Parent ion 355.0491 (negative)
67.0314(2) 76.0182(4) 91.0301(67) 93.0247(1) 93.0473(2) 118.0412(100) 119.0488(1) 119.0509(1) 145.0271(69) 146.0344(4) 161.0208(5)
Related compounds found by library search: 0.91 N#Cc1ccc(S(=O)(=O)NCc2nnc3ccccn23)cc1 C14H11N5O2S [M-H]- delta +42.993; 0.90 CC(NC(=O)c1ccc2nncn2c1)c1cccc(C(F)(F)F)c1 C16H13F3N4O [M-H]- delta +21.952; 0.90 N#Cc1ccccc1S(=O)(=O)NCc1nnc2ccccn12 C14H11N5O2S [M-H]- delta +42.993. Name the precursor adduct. [M-H]-. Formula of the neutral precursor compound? C14H11F3N4O2S. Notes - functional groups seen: sulfonamide, benzene ring, pyridine, trifluoromethyl. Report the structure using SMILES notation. O=S(=O)(NCc1nnc2ccccn12)c1ccc(C(F)(F)F)cc1. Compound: N-({[1,2,4]triazolo[4,3-a]pyridin-3-yl}methyl)-4-(trifluoromethyl)benzene-1-sulfonamide. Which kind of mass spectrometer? Bruker timsTOF Pro 2. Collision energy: 60 eV. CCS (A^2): 174.2.
